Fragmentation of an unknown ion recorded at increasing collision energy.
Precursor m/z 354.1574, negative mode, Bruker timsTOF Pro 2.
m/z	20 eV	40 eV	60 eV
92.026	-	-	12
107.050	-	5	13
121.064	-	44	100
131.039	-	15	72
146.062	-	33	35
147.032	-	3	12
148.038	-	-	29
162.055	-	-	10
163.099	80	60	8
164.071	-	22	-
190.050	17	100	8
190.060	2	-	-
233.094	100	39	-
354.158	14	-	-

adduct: [M-H]-
formula: C18H21N5O3
smiles: C1Cn2c(nnc2C2CC2)CN1C(=O)CNC(=O)c1cccc(OC)c1
